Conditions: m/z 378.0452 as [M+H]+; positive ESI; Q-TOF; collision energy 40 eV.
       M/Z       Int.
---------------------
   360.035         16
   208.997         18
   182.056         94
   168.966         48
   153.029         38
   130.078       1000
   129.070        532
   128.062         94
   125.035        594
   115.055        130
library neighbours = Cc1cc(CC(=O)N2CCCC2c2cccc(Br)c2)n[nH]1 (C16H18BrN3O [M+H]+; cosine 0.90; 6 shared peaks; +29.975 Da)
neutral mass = 377.0375
formula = C16H16BrN3O3
fragments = 130.078 C10H10+, 129.070 C10H9+, 125.035 C5H5N2O2+
groups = carboxylic acid, amide, benzene ring, pyrrolidine, pyrazole, aryl bromide
smiles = C(=O)(O)c1cnn(CC(=O)N2CCCC2c2ccccc2Br)c1
